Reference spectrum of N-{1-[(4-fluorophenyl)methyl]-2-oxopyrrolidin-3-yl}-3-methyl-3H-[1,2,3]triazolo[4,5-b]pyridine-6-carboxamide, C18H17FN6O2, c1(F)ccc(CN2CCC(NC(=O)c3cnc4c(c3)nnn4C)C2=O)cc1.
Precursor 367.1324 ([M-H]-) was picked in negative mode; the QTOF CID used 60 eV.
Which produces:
90.0228: 100
91.0332: 5
104.0373: 8
117.0465: 2
118.0171: 4
133.0522: 8 C6H5N4-
144.0572: 4
158.0385: 2
172.0520: 4
